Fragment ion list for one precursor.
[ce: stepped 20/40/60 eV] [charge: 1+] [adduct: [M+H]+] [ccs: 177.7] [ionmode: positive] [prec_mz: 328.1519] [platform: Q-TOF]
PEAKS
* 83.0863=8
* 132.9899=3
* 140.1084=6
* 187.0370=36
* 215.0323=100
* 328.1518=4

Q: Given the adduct [M+H]+, what is the neutral mass? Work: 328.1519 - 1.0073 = 327.1446 Da.
40 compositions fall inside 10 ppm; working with C15H25N3OS2 (+2.2 ppm; RDBE 5).
Product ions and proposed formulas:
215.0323 C8H11N2OS2+, loss of C7H15N
187.0370 C7H11N2S2+, loss of C8H15NO
140.1084 C8H14NO+, loss of C7H12N2S2
132.9899 C3H5N2S2+, loss of C12H21NO
83.0863 C6H11+, loss of C9H15N3OS2
Structural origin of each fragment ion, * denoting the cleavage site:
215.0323 *C(=O)C(Sc1nnc(C)s1)C(C)C
187.0370 *C(Sc1nnc(C)s1)C(C)C
140.1084 *C(=O)N(C)C1CCCCC1
132.9899 *Sc1nnc(C)s1
Compound: N-cyclohexyl-N,3-dimethyl-2-[(5-methyl-1,3,4-thiadiazol-2-yl)sulfanyl]butanamide. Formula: C15H25N3OS2. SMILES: Cc1nnc(SC(C(=O)N(C)C2CCCCC2)C(C)C)s1.
